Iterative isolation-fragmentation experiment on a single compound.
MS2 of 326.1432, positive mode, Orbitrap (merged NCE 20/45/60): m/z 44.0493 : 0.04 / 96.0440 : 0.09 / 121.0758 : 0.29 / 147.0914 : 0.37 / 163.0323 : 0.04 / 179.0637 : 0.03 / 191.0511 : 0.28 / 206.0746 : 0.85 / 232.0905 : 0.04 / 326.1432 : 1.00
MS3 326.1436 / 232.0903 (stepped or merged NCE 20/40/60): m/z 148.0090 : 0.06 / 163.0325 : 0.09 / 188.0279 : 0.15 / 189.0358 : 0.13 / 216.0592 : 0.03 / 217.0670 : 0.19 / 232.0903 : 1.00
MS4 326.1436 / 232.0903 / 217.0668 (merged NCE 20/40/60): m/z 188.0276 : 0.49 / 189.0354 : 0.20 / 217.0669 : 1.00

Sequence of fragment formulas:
C17H20N5S+, minus C5H6N2 gives C12H14N3S+, minus CH3 gives C11H11N3S+
Question: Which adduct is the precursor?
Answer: [M+H]+
Question: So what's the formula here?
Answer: C17H19N5S
Question: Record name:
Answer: 6-Ethyl-4-(4-(pyridin-2-yl)piperazin-1-yl)thieno[2,3-d]pyrimidine
Question: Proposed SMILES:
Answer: c1ccnc(N2CCN(c3ncnc4sc(CC)cc34)CC2)c1
